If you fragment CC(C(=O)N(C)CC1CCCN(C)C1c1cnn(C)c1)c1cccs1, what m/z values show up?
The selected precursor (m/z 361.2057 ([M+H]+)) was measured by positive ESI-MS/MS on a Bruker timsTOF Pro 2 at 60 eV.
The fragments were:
mz = [77.0385,94.0651,95.0606,108.0814,111.0266,119.0607,120.0683,135.0922]
intensity = [13,24,100,24,68,14,19,46]
label = ["C6H5+","C6H8N+","C5H7N2+","C7H10N+","C6H7S+","C7H7N2+","C7H8N2+","C8H11N2+"]
CCS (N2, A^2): 185.1
